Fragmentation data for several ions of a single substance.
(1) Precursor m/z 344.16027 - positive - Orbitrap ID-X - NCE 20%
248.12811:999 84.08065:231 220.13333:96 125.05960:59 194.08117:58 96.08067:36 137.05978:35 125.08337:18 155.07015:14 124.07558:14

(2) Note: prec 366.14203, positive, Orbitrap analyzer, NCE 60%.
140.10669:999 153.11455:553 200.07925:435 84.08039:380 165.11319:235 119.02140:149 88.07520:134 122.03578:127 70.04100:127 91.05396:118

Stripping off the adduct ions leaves 343.1530 from 344.16027 as [M+H]+, 343.1528 from 366.14203 as [M+Na]+.
Formula: C18H21N3O4
Fragments: from the [M+Na]+ precursor, 200.07925 C9H11N3NaO+, 119.02140 C4H4N2NaO+, 91.05396 C7H7+, 88.07520 C4H10NO+, 84.08039 C5H10N+
Smiles: COc1ccccc1OCC(=O)N1CCCC(Oc2ncccn2)C1
